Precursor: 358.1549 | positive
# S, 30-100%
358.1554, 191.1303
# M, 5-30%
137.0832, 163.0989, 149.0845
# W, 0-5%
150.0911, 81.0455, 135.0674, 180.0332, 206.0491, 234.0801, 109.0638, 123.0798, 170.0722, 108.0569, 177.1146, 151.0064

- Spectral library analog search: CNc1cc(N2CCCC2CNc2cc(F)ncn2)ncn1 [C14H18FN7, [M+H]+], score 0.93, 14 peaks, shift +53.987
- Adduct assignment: [M+H]+
- Composition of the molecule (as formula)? C17H20ClN7
- What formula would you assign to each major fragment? 135.0674 C6H7N4+; 81.0455 C4H5N2+
- Structure, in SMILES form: CNc1cc(N2CCCC2CNc2nc(C)c(C#N)cc2Cl)ncn1
- Instrument: Bruker timsTOF Pro 2
- Energy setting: 20/40/60 eV combined
- Collision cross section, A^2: 175.8
